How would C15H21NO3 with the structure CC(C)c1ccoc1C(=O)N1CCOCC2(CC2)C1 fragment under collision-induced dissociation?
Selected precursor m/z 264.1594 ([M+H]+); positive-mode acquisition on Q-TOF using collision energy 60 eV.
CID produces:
m/z (Th);Relative
77.040;35
79.055;45
81.035;21
81.071;16
91.055;68
93.058;2
94.042;6
95.014;3
95.050;5
107.050;9
109.029;100
109.066;20
119.050;8
120.046;2
121.030;10
136.040;4
137.061;6
164.071;4
Collision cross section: 159.8
